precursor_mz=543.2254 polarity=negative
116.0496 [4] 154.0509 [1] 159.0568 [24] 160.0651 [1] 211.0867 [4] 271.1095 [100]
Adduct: [2M-H]-
Neutral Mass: 272.1161
Formula: C15H16N2O3
Fragments: 271.1095 C15H15N2O3-; 211.0867 C13H11N2O-; 159.0568 C9H7N2O-; 116.0496 C8H6N-
Rdbe: 9
Groups: carboxylic acid, amide, nitrile, benzene ring
Smiles: N#CCc1ccc(C(=O)NC(CC(=O)O)C2CC2)cc1
Instrument: Bruker timsTOF Pro 2
Collision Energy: stepped 20/40/60 eV
Ccs: 227.1
